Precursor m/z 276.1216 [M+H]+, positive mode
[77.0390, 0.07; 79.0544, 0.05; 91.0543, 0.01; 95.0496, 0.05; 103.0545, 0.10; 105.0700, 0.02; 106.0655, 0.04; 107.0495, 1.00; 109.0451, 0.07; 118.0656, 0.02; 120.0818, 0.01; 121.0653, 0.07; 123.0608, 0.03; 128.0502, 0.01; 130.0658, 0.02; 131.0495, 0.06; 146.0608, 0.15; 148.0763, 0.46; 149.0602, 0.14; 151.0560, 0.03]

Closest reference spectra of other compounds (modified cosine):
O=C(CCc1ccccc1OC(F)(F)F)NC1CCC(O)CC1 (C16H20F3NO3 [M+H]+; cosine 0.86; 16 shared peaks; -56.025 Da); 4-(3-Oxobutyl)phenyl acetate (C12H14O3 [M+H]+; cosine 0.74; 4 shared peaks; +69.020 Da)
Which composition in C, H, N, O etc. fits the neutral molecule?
C13H16F3NO2
Main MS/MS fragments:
149.0602 C9H9O2+; 121.0653 C8H9O+; 107.0495 C7H7O+; 103.0545 C8H7+; 77.0390 C6H5+
Diagnostic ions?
77.0390 = phenyl
SMILES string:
CC(C)NC(=O)CCc1ccccc1OC(F)(F)F
Name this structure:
N-(propan-2-yl)-3-[2-(trifluoromethoxy)phenyl]propanamide
Instrument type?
Bruker timsTOF Pro 2
Collision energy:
40 eV
